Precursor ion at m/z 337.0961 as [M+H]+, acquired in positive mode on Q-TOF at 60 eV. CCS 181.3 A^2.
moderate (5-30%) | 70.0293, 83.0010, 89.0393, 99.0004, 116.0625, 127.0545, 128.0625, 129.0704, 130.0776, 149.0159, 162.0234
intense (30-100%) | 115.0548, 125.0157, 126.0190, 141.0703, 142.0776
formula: C16H17ClN2O4
fragments: 142.0776 C11H10+, 141.0703 C11H9+, 126.0190 C5H4NO3+, 125.0157 C7H6Cl+, 115.0548 C9H7+
groups: amide; alcohol; methoxy; benzene ring; pyrrolidine; aryl chloride
smiles: COc1cc(C(=O)N2CC(CO)C(c3ccc(Cl)cc3)C2)on1
